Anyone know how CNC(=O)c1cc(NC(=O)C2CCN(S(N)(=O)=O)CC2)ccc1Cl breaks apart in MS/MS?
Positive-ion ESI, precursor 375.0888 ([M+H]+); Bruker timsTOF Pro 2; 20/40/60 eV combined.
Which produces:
           mz INTENSITY [%]
===========================
      82.0647            31
      84.0811            10
      94.0656             8
     110.0609             5
     112.0760            29
     128.0240             5
     147.0544            12
     147.0601             5
     163.0537            36
     185.0477            40
     191.0494            25
     246.9951            10
     296.1166            59
     330.0675            20
     358.0621           100
     375.0878             8
